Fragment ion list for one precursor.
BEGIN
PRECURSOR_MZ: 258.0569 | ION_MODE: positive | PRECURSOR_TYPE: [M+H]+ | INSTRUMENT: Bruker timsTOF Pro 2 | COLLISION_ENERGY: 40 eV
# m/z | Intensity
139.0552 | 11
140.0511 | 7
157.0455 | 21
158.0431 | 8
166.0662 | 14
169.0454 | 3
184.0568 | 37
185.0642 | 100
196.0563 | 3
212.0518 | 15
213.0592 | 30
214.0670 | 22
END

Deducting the [M+H]+ adduct from the precursor gives 258.0569 - 1.0073 = 257.0496 Da.
10 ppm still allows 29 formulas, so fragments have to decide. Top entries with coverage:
C8H16ClNO4S +3.0 ppm, 93%
C14H8FNO3 +3.1 ppm, 97%
C7H16NO5PS +3.7 ppm, 97%
C6H12FN3O5S +5.7 ppm, 88%
C11H12FNO3S -10.0 ppm, 76%
Rather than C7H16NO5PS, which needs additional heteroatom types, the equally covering C14H8FNO3 is selected (+3.1 ppm, RDBE 11).
Consistent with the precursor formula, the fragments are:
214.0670 C13H9FNO+, loss of carbon dioxide (CO2)
213.0592 C13H8FNO+, loss of CHO2
212.0518 C13H7FNO+, loss of formic acid (or H2O + CO) (CH2O2)
185.0642 C12H8FN+, loss of C2HO3
184.0568 C12H7FN+, loss of C2H2O3
With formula C14H8FNO3, the structure that explains the spectrum is c12cc(C(=O)O)ccc1noc2-c1ccc(F)cc1.
